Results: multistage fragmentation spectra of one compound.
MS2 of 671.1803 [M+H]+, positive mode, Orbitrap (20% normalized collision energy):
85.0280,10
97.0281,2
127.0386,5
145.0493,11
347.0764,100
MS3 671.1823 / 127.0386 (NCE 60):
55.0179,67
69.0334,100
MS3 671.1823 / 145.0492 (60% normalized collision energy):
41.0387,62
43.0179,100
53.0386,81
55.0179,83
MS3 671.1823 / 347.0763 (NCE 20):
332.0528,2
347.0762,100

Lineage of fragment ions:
C29H35O18+, minus C23H28O15 gives C6H7O3+
C29H35O18+, minus C23H26O14 gives C6H9O4+
C29H35O18+, minus C12H20O10 gives C17H15O8+
1. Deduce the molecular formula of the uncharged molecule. C29H34O18
2. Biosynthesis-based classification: Shikimates and Phenylpropanoids / Flavonoids
3. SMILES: COc1cc(-c2oc3cc(O)c(OC)c(O)c3c(=O)c2OC2OC(COC3OC(CO)C(O)C(O)C3O)C(O)C(O)C2O)ccc1O
4. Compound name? Spinacetin 3-gentiobioside
5. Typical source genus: Spinacia
